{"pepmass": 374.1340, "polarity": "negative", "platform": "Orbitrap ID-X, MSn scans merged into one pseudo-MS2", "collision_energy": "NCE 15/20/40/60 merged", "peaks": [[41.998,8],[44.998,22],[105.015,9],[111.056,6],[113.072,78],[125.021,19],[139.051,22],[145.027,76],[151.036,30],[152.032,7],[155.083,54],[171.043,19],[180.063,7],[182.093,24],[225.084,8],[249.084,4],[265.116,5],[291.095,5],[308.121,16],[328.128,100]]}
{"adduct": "[M+HCOO]-", "neutral_mass": "329.1351", "formula": "C15H18F3N3O2", "smiles": "NC(CC(=O)NCC(=O)NC1CC1)Cc1cc(F)c(F)cc1F"}
